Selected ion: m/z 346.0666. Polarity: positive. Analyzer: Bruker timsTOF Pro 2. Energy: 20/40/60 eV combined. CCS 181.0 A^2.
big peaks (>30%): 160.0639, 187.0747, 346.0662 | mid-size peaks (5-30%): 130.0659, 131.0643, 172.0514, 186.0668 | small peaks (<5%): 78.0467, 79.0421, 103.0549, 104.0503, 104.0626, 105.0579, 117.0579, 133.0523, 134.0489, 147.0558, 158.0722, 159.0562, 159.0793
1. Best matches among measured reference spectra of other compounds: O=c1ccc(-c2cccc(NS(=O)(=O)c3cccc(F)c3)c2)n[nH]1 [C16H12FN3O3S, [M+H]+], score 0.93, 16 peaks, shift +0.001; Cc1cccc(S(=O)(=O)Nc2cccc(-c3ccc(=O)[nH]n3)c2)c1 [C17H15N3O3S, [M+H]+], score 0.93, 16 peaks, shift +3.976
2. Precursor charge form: [M+H]+
3. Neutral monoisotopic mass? 345.0583
4. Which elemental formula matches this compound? C16H12FN3O3S
5. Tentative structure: c1cc(F)ccc1S(=O)(=O)Nc1cccc(-c2ccc(=O)[nH]n2)c1
